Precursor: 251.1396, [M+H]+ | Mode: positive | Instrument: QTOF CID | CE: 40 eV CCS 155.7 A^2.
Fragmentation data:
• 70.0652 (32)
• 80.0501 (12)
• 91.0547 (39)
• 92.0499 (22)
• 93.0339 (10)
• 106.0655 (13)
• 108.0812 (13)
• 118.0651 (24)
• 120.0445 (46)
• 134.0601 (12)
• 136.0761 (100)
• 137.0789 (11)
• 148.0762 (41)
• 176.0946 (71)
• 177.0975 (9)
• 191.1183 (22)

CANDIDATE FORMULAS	C10H19FN2O4 (-2.2 ppm), C13H18N2O3 (+2.3 ppm), C11H23O4P (-4.3 ppm), C8H19ClN6O (+5.7 ppm), C11H15FN6 (-7.6 ppm); 10 CHNOPSFCl formulas within 10 ppm
FORMULA	C13H18N2O3
RDBE	6
SMILES	COC(=O)CN1CCN(c2ccccc2O)CC1
